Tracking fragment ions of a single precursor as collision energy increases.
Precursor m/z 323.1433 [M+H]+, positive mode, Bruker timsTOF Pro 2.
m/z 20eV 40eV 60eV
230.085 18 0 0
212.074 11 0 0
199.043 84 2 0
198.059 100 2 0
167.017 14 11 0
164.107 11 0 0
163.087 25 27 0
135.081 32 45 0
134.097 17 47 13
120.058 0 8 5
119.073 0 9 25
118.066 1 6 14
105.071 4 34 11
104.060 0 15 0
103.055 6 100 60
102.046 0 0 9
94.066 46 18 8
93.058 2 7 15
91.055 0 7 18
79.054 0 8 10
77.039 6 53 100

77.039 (C6H5+) becomes the base peak at high energy, while 198.059 (C9H12NO2S+) holds that role at low energy.
1. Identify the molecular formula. C16H22N2O3S
2. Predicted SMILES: COCCc1ccc(S(=O)(=O)N(C)C(C)(C#N)C2CC2)cc1
